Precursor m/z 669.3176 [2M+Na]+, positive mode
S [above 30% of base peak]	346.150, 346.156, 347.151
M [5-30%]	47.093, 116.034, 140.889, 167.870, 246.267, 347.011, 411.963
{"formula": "C19H21N3O2", "instrument": "Bruker timsTOF Pro 2", "collision_energy": "20 eV", "ccs": "244.5"}
